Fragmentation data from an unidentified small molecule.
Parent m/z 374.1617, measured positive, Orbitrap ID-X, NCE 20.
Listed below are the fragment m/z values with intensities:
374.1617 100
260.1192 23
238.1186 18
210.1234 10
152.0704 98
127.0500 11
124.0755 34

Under [M+H]+, neutral M equals 374.1617 - 1.0073 = 373.1544 Da.
Within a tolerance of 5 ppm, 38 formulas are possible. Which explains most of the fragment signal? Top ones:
C18H20FN5O3 -1.6 ppm, 100%
C13H20F5N5O2 +1.9 ppm, 100%
C19H24N3O3P -3.0 ppm, 100%
C13H23N7O4S +3.2 ppm, 100%
C18H20FN5O3 or C13H20F5N5O2? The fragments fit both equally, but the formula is C18H20FN5O3 (-1.6 ppm, RDBE 11).
Fragment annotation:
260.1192 C14H15FN3O+, loss of C4H6N2O2
210.1234 C10H16N3O2+, loss of C8H5FN2O
152.0704 C8H10NO2+, loss of C10H11FN4O
127.0500 C5H7N2O2+, loss of C13H14FN3O
124.0755 C7H10NO+, loss of C11H11FN4O2
Substructures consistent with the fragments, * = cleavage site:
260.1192 *CN1CCCC(c2nc(-c3ccc(F)cc3)no2)C1
210.1234 *C1CCCN(CC(=O)N2CCNC2=O)C1
127.0500 *CC(=O)N1CCNC1=O
124.0755 *C(=O)CN1CCCC(*)C1
Solution: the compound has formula C18H20FN5O3 and SMILES O=C(CN1CCCC(c2nc(-c3ccc(F)cc3)no2)C1)N1CCNC1=O.
